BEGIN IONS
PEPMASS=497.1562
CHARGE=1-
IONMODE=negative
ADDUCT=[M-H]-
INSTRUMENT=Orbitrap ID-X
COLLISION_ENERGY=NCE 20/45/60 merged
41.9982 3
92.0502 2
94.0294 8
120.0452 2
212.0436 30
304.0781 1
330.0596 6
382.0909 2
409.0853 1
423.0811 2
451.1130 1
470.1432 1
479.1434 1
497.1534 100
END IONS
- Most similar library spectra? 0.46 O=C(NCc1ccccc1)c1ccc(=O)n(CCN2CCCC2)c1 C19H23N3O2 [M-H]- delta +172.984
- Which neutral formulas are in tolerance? C18H27Cl2F3N8O (-0.4 ppm), C24H21F3N6O3 (+1.5 ppm), C26H30N2O4S2 (-2.5 ppm); 207 CHNOPSFCl formulas within 5 ppm
- Based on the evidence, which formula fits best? C24H21F3N6O3
- Formula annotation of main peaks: 212.0436 C9H5F3N3-; 94.0294 C5H4NO-
- SMILES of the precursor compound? CCOCCn1cc(C(=O)Nc2ccc(-n3nc(-c4cccnc4)cc3C(F)(F)F)cn2)ccc1=O
